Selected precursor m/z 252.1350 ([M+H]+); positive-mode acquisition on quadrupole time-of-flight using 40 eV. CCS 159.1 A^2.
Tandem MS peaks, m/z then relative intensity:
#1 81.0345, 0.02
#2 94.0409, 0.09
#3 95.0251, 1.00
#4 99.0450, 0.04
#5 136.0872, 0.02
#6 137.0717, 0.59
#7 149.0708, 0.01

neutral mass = 251.1270
precursor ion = C12H18N3O3+
fragments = 137.0717 C7H9N2O+, 99.0450 C5H7O2+, 95.0251 C4H3N2O+, 94.0409 C4H4N3+
formula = C12H17N3O3
rdbe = 6
groups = carboxylic acid, amide, pyrazole
smiles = CC(C)n1ccc(C(=O)NCC2(C(=O)O)CC2)n1
